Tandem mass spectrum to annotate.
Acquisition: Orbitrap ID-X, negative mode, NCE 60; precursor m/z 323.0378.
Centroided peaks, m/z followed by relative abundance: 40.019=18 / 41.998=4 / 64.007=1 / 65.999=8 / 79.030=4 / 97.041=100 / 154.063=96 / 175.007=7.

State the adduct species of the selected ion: [M-H]-. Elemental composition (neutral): C13H13ClN4O2S. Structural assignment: Cn1c(NC(=S)Nc2ccc(Cl)cc2)cc(=O)n(C)c1=O.
